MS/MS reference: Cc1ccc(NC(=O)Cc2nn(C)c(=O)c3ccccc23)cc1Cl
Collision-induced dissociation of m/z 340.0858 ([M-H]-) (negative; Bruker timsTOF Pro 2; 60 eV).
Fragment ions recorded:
productMz 102.0356 ab 100 id C7H4N-, productMz 116.0489 ab 5 id C8H6N-, productMz 144.0443 ab 10 id C9H6NO-, productMz 158.0495 ab 49, productMz 183.0122 ab 6, productMz 184.0292 ab 7
Collision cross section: 195.9
